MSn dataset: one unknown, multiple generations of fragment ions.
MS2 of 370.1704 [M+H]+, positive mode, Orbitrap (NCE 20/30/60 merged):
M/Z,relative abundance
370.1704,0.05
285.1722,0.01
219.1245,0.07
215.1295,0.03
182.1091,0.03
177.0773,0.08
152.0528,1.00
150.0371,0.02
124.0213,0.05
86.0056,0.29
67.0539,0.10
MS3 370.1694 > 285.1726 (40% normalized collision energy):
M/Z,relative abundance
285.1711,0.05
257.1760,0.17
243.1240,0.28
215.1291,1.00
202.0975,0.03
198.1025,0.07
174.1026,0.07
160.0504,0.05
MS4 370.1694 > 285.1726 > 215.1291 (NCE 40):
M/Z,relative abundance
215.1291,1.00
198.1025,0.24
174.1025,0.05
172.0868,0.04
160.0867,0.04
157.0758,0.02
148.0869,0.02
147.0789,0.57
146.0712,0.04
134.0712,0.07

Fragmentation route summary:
C19H24N5OS+ -(C3H3NS)-> C16H21N4O+ -(C4H6O)-> C12H15N4+
Molecular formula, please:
C19H23N5OS
Propose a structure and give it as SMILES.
Cc1cc(C(=O)NC2(c3nccs3)CCCC2)c2cnn(C(C)C)c2n1
Which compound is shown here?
6-methyl-1-(propan-2-yl)-N-[1-(1,3-thiazol-2-yl)cyclopentyl]-1H-pyrazolo[3,4-b]pyridine-4-carboxamide
